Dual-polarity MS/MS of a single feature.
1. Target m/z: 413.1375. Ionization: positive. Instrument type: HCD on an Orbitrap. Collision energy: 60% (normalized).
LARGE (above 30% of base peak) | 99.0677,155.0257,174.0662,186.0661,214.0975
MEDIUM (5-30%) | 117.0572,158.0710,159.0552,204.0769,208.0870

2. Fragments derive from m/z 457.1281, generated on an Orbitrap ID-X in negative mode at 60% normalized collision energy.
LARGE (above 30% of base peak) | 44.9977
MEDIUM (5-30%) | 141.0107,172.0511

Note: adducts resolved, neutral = 412.1302 from 413.1375 as [M+H]+, 412.1299 from 457.1281 as [M+HCOO]-.
Q: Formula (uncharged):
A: C21H21ClN4O3
Q: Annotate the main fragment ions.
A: from the [M+HCOO]- precursor, 172.0511 C9H6N3O-; 141.0107 C7H6ClO-
Q: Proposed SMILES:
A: Cc1cc(OCC(=O)NCCCn2nc(-c3ccncc3)ccc2=O)ccc1Cl
